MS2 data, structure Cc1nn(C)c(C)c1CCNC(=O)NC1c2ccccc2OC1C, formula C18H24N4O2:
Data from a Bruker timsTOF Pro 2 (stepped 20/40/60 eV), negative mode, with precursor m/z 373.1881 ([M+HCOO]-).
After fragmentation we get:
148.0767 100 C9H10NO-
93.0340 37 C6H5O-
327.1811 30 C18H23N4O2-
107.0493 16 C7H7O-
327.1286 5
121.0414 3
118.0307 3 C7H4NO-
174.0569 3 C10H8NO2-
